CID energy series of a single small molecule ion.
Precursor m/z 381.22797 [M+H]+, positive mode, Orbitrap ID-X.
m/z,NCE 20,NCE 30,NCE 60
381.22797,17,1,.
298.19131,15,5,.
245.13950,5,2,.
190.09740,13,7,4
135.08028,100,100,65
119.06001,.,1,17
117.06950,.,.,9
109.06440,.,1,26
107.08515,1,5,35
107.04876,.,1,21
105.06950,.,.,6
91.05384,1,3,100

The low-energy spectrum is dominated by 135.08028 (C9H11O+), the high-energy spectrum by 91.05384 (C7H7+).
1. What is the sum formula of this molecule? C22H28N4O2
2. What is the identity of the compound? N-CYCLOPROPYL-6-(3-{[(2-ETHOXYPHENYL)METHYL]AMINO}PYRROLIDIN-1-YL)PYRIDINE-3-CARBOXAMIDE
3. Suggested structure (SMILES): CCOc1ccccc1CNC1CCN(c2ccc(C(=O)NC3CC3)cn2)C1
